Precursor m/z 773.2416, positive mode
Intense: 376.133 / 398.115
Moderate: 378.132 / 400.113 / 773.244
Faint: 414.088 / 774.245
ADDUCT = [2M+Na]+
NEUTRAL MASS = 375.1253
FORMULA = C18H21N3O4S
INSTRUMENT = Bruker timsTOF Pro 2
COLLISION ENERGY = 20 eV
CCS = 263.0
